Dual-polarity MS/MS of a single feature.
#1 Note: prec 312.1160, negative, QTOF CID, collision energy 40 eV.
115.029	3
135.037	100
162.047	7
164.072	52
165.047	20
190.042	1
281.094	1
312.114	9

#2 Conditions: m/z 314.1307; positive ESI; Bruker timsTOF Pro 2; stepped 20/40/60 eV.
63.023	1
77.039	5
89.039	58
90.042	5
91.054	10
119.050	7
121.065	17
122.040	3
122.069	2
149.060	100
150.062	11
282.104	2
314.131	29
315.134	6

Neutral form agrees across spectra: 313.1233 from 312.1160 as [M-H]-; 313.1234 from 314.1307 as [M+H]+.
Question: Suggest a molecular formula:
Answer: C17H16FN3O2
Question: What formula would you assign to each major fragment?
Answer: from the [M-H]- precursor, 164.072 C9H10NO2-, 162.047 C8H5FN3-, 135.037 C7H4FN2-, 115.029 C7H3N2-
Question: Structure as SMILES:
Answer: COCc1cccc(C(=O)NCc2nc3cc(F)ccc3[nH]2)c1
